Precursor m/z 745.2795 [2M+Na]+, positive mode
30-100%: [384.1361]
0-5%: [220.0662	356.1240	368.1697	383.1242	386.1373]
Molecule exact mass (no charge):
361.1460
Which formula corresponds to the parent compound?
C18H23N3O3S
How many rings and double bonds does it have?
9
Which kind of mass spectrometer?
Bruker timsTOF Pro 2
Which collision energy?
40 eV
Collision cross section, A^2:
257.4
